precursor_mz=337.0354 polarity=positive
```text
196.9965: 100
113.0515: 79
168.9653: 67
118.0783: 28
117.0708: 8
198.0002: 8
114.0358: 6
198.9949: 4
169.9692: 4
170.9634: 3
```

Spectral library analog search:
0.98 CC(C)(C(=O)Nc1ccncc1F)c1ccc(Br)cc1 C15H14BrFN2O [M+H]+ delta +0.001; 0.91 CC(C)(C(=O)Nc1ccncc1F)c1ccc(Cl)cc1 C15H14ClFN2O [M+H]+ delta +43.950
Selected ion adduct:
[M+H]+
exact_mass_neutral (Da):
336.0274
Neutral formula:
C15H14BrFN2O
Candidate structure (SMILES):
CC(C)(C(=O)Nc1ccncc1F)c1cccc(Br)c1
Which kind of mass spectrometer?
Bruker timsTOF Pro 2
Collision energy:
40 eV
Collision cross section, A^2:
172.2
